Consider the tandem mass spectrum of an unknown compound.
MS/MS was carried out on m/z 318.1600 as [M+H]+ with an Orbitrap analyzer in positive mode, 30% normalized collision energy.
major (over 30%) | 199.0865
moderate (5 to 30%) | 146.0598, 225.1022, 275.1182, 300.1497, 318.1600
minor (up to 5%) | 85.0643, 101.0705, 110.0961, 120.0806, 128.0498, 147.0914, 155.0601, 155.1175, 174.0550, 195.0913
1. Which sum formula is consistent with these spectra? C20H19N3O
2. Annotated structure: O=C(c1ccc2ccccc2n1)N1CCN(c2ccccc2)CC1
3. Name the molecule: 2-[(4-phenyl-1-piperazinyl)carbonyl]quinoline
